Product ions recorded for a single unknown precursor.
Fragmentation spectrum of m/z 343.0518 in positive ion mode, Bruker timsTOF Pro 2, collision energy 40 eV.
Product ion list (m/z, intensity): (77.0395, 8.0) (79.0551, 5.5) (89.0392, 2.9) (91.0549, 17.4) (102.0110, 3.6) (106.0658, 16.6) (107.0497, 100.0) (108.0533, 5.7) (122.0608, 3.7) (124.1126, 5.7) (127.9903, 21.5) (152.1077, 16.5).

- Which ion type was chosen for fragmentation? [M+H]+
- Neutral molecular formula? C14H15ClN2O4S
- Structure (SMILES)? O=C(NCc1ccc(S(=O)(=O)CCO)cc1)c1cc(Cl)c[nH]1
